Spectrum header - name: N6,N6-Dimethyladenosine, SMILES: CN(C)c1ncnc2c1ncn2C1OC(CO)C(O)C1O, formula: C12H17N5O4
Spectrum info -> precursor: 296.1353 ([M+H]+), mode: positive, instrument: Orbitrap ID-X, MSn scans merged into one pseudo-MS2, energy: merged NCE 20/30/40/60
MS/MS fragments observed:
94.040: 4
120.043: 15
121.051: 11
122.059: 7
149.070: 6
162.078: 4
164.093: 100
296.137: 6
